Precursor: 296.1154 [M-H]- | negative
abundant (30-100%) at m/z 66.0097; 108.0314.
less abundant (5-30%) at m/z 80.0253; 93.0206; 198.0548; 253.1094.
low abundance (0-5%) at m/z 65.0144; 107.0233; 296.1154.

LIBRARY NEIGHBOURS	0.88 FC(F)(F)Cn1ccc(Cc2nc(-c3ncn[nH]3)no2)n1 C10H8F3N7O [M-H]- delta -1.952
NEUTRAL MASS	297.1226
FORMULA	C15H15N5O2
FRAGMENTS	108.0314 C3H2N5-, 66.0097 C2N3-, 65.0144 C3HN2-
RDBE	11
SMILES	CC1(C)CC(c2nc(-c3ncn[nH]3)no2)c2ccccc2O1
INSTRUMENT	Orbitrap ID-X, MSn scans merged into one pseudo-MS2
COLLISION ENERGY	stepped or merged NCE 15/20/40/60
